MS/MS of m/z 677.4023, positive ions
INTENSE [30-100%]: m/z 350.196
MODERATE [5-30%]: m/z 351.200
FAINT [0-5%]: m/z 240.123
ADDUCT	[2M+Na]+
FORMULA	C18H25N5O
FRAGMENTS	350.196 C18H25N5NaO+
RDBE	9
SMILES	c1cc(N2CCN(C)CC2)cnc1-c1noc(CCC2(C)CC2)n1
NAME	1-methyl-4-(6-{5-[2-(1-methylcyclopropyl)ethyl]-1,2,4-oxadiazol-3-yl}pyridin-3-yl)piperazine
INSTRUMENT	Bruker timsTOF Pro 2
COLLISION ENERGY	40 eV
CCS	273.7
